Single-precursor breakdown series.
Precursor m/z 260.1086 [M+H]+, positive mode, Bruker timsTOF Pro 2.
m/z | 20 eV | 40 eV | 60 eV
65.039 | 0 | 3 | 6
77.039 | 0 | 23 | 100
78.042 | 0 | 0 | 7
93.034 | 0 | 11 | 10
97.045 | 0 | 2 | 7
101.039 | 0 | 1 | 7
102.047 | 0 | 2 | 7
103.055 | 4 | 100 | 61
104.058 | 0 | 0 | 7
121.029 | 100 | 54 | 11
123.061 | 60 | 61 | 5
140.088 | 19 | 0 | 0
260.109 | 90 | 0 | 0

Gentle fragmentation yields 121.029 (C7H5O2+) as the main ion, while stronger fragmentation makes 77.039 (C6H5+) the main ion.
Formula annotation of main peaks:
140.088 C8H11FN+; 123.061 C8H8F+; 121.029 C7H5O2+; 103.055 C8H7+; 93.034 C6H5O+; 77.039 C6H5+
Which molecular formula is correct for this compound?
C15H14FNO2
Proposed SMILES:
O=C(NCCc1ccc(F)cc1)c1ccccc1O
